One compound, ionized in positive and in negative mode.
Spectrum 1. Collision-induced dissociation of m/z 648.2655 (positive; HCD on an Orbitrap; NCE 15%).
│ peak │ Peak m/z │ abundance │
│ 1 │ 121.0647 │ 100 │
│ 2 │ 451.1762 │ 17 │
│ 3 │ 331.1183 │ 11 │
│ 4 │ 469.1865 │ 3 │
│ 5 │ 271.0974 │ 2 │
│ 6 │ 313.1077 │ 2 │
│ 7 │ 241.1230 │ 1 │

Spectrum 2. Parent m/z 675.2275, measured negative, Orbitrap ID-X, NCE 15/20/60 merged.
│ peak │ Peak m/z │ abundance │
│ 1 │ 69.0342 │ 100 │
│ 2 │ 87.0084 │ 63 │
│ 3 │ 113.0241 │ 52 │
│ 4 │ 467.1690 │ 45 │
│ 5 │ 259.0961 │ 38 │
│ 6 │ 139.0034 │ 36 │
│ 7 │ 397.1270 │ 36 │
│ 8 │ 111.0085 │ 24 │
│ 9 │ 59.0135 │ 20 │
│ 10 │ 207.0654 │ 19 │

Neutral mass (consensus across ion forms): 630.2317 from 648.2655 as [M+NH4]+, 630.2293 from 675.2275 as [M+HCOO]-
1. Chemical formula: C32H38O13
2. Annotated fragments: from the [M+HCOO]- precursor, 467.1690 C26H27O8-, 259.0961 C15H15O4-, 113.0241 C5H5O3-, 87.0084 C3H3O3-, 69.0342 C4H5O-
3. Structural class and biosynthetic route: Terpenoids > Monoterpenoids > Secoiridoid monoterpenoids
4. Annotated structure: CC=C1C(OC2OC(CO)C(O)C(O)C2O)OC=C(C(=O)OCCc2ccc(O)cc2)C1CC(=O)OCCc1ccc(O)cc1
